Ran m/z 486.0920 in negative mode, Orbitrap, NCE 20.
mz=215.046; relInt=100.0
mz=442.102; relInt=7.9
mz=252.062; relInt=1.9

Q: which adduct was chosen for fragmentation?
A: [M-H]-
Q: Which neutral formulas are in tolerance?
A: C23H16F3N3O6 (+0.3 ppm), C17H30Cl2F3NO3S2 (-0.7 ppm), C13H32Cl2N5O4PS2 (-3.6 ppm), C17H27ClFN3O6S2 (-4.3 ppm), C21H22ClN7OS2 (-4.7 ppm); 212 CHNOPSFCl formulas within 5 ppm
Q: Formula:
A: C23H16F3N3O6
Q: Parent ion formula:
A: C23H15F3N3O6-
Q: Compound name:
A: Fulacimstat
Q: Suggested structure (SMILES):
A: Cn1c(=O)oc2cc(-n3cc(C(=O)O)c(=O)n(C4CCc5c4cccc5C(F)(F)F)c3=O)ccc21
